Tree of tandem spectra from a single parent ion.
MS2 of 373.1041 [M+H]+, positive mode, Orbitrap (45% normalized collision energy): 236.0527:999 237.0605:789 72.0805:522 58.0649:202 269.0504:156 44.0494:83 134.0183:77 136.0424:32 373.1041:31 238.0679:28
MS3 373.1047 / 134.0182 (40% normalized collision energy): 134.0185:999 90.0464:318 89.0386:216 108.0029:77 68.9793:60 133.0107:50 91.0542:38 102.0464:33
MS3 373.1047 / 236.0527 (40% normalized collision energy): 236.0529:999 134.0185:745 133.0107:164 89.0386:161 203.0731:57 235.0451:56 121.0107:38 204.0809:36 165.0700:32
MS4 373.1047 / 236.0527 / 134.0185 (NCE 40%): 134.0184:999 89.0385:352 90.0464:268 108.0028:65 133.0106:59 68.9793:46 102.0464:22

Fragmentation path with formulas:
C19H21N2O2S2+, minus C4H11NO2S gives C15H10NS+
{"formula": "C19H20N2O2S2", "name": "N,N-diethyl-3-(2-phenyl-1,3-thiazol-4-yl)benzenesulfonamide", "smiles": "CCN(CC)S(=O)(=O)c1cccc(-c2csc(-c3ccccc3)n2)c1"}
